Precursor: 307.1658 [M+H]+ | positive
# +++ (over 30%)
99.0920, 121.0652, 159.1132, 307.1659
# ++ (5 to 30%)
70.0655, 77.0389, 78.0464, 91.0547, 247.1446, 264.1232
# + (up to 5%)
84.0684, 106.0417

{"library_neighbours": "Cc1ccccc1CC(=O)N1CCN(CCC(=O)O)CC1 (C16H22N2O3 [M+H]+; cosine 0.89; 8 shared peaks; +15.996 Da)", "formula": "C16H22N2O4", "neutral_losses": "C2H4O2 (acetic acid) to 247.1446", "smiles": "COc1ccc(CC(=O)N2CCN(CCC(=O)O)CC2)cc1", "instrument": "Bruker timsTOF Pro 2", "collision_energy": "stepped 20/40/60 eV", "ccs": "172.4"}
